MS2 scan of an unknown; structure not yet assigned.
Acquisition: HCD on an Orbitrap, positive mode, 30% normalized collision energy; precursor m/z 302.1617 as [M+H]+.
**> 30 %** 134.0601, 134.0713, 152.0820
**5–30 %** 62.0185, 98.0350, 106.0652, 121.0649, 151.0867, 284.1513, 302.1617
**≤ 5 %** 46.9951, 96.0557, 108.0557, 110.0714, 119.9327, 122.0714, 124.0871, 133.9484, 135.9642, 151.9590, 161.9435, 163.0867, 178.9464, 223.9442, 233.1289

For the [M+H]+ case the neutral comes to 302.1617 - 1.0073 = 301.1544 Da.
Tolerance 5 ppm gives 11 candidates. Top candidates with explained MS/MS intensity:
C7H21ClFN9O +0.9 ppm, 45%
C15H19N5O2 +1.8 ppm, 85%
C12H20FN5O3 -2.0 ppm, 85%
C13H24N3O3P -3.7 ppm, 81%
Equal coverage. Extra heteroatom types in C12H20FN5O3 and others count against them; C15H19N5O2 stands (+1.8 ppm, RDBE 9).
How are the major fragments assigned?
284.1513 C15H18N5O+, loss of water (H2O)
152.0820 C7H10N3O+, loss of C8H10N2O
151.0867 C8H11N2O+, loss of C7H9N3O
134.0713 C7H8N3+, loss of C8H12N2O2
134.0601 C8H8NO+, loss of C7H12N4O
122.0714 C6H8N3+, loss of C9H12N2O2
108.0557 C5H6N3+, loss of C10H14N2O2
106.0652 C7H8N+, loss of C8H12N4O2
98.0350 C3H4N3O+, loss of C12H16N2O
Spectrum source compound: CCc1cnccc1C(=O)NCC1CCC(c2ncn[nH]2)O1, C15H19N5O2.
